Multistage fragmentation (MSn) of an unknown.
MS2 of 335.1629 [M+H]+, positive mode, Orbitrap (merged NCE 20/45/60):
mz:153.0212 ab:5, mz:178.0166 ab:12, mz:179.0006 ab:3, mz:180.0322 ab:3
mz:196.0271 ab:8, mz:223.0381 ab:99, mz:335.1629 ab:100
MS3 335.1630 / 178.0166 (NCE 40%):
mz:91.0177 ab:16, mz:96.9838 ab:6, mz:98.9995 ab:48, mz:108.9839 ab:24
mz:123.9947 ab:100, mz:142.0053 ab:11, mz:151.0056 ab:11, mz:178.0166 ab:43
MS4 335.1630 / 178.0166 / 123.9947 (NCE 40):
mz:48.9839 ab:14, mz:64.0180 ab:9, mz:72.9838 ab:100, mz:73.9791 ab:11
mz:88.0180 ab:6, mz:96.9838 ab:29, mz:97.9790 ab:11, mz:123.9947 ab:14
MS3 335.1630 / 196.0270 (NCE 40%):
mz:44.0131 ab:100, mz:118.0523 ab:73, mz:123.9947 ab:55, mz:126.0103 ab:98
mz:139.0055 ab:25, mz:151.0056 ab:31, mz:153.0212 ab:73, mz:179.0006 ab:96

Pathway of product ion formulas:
C17H24ClN4O+, minus C9H19NO gives C8H5ClN3+, minus C2H2N2 gives C6H3ClN+
Assigned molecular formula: C17H23ClN4O
Any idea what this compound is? 2-chloro-N-(1,1,3,3-tetramethylbutyl)-5-(4H-1,2,4-triazol-4-yl)benzamide
Candidate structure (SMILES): CC(C)(C)CC(C)(C)NC(=O)c1cc(-n2cnnc2)ccc1Cl
